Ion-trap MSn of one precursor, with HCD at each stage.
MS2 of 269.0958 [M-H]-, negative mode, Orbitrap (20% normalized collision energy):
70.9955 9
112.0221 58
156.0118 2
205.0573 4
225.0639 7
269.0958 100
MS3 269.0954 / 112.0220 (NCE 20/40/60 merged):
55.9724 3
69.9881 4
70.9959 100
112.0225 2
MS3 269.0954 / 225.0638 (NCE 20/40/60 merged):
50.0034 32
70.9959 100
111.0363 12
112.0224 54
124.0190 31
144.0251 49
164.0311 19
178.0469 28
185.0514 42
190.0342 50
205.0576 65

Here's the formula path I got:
C12H17N2O3S-, minus C7H11NO3 gives C5H6NS-
Chemical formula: C12H18N2O3S
Putative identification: 2-[(2,4-dimethyl-1,3-thiazol-5-yl)formamido]-2,3-dimethylbutanoic acid
What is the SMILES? Cc1nc(C)c(C(=O)NC(C)(C(=O)O)C(C)C)s1
